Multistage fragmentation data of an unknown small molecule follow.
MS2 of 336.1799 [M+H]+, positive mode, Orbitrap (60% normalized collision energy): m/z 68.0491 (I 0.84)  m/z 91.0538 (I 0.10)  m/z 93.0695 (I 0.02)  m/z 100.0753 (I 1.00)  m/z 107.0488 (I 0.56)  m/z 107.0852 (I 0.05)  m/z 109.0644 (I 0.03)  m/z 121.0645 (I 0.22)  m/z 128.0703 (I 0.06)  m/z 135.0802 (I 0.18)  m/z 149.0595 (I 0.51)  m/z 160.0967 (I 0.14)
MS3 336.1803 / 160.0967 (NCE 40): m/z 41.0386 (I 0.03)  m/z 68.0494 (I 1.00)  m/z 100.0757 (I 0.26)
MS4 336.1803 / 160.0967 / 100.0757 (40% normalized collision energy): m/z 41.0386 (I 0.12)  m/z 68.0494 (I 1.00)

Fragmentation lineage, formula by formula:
C18H26NO5+, minus C11H12O2 gives C7H14NO3+, minus C2H4O2 gives C5H10NO+
Q: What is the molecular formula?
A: C18H25NO5
Q: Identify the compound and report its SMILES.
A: CCOc1ccccc1CCC(=O)N1CC(OC)CC1C(=O)OC
